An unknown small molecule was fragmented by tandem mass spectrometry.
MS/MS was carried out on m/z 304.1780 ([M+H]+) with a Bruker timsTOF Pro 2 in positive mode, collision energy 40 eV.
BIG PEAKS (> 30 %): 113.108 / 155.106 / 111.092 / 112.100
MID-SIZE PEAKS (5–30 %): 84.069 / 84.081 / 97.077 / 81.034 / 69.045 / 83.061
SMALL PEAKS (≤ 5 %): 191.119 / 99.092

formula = C15H21N5O2
smiles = c1(CNC(=O)N2CCN(CC)C(c3ncc[nH]3)C2)ccoc1
